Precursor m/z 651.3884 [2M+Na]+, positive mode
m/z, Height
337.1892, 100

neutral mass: 314.1994
formula: C19H26N2O2
instrument: Bruker timsTOF Pro 2
collision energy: 20 eV
ccs: 243.1
